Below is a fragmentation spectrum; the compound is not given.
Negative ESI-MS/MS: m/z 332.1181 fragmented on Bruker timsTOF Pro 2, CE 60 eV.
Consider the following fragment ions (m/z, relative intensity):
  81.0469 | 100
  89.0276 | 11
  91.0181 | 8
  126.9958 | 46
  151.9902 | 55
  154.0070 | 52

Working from [M-H]-: M = 332.1181 + 1.0073 = 333.1254 Da.
Of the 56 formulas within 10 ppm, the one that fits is C17H20ClN3O2 (+2.9 ppm, RDBE 9).
Fragment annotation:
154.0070 C7H5ClNO-, loss of C10H14N2O
151.9902 C7H3ClNO-, loss of C10H16N2O
126.9958 C6H4ClO-, loss of C11H15N3O
91.0181 C6H3O-, loss of C11H16ClN3O
89.0276 C6H3N-, loss of C11H16ClN2O2
81.0469 C4H5N2-, loss of C13H14ClNO2
For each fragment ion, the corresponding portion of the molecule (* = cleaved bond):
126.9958 *Oc1c(*)cccc1Cl
81.0469 *n1ccnc1C
Taken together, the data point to C(CCC(=O)NC1CCOc2c(Cl)cccc21)n1ccnc1C (C17H20ClN3O2).
Configuration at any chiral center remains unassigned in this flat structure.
